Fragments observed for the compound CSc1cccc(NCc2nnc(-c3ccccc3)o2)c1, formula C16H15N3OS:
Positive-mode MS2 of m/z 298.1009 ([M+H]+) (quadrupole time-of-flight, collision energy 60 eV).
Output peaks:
m/z, intensité, attribution
77.039, 54, C6H5+
79.055, 8, C6H7+
91.055, 4, C7H7+
93.058, 12, C6H7N+
104.050, 27, C7H6N+
105.034, 19, 
105.057, 11, C7H7N+
108.003, 10, C6H4S+
109.010, 7, C6H5S+
110.019, 12, C6H6S+
123.027, 3, C7H7S+
124.035, 12, C7H8S+
136.022, 43, C7H6NS+
137.030, 100, C7H7NS+
147.055, 5, C8H7N2O+
152.053, 27, C8H10NS+
CCS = 174.2
